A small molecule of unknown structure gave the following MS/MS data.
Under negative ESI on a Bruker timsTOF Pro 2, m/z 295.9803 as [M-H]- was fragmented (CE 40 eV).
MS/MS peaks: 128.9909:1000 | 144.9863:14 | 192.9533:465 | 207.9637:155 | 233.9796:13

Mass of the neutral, [M-H]- basis: 295.9803 + 1.0073 = 296.9876 Da
Formula: C9H9ClFNO5S, +0.6 ppm, RDBE 5 (one of 59 candidates at 10 ppm).
Fragments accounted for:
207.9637 C6H4ClFNO2S-, loss of C3H4O3
192.9533 C6H3ClFO2S-, loss of C3H5NO3
128.9909 C6H3ClF-, loss of C3H5NO5S
Fragment-to-structure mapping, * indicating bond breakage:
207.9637 *NS(=O)(=O)c1ccc(F)c(Cl)c1
192.9533 *S(=O)(=O)c1ccc(F)c(Cl)c1
128.9909 *c1ccc(F)c(Cl)c1
Identified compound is (2R)-2-(3-chloro-4-fluorobenzenesulfonamido)-3-hydroxypropanoic acid; C9H9ClFNO5S; O=C(O)C(CO)NS(=O)(=O)c1ccc(F)c(Cl)c1
